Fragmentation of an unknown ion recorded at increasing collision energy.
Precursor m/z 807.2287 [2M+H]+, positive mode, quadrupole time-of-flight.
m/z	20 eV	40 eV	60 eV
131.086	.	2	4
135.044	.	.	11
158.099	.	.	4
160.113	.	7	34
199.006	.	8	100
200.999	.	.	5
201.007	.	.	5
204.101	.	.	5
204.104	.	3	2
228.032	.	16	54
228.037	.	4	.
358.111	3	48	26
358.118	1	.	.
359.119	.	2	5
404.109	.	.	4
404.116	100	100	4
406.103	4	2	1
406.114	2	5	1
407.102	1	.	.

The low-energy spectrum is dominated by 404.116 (C20H22NO6S+), the high-energy spectrum by 199.006 (C8H7O4S+).
{"formula": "C20H21NO6S", "smiles": "O=C(O)C1(c2ccccc2)CCN(S(=O)(=O)c2ccc3c(c2)OCCO3)CC1", "name": "1-(2,3-dihydro-1,4-benzodioxine-6-sulfonyl)-4-phenylpiperidine-4-carboxylic acid"}
